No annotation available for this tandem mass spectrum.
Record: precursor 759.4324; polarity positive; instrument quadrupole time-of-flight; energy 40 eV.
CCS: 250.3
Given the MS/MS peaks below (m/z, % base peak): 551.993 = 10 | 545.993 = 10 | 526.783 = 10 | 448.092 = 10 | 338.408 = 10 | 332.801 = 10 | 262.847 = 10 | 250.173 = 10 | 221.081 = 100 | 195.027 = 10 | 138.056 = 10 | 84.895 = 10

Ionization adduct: [2M+Na]+
State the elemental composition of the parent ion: C42H56N8NaO4+
Molecular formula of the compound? C21H28N4O2
From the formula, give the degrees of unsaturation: 10
Proposed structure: Cc1ccccc1C(=O)NC1CCN(c2cncc(OCC(C)C)n2)CC1
